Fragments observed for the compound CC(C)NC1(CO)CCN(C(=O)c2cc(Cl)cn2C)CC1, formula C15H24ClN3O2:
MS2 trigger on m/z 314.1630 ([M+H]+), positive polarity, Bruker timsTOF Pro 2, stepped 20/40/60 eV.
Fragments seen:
|m/z|Intensität|
|:---|:---|
|78.0350|4|
|87.0008|7|
|96.0820|6|
|97.0670|5|
|114.0114|12|
|140.0715|5|
|142.0062|100|
|237.0797|9|
|255.0905|66|
|314.1644|16|
CCS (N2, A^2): 172.8
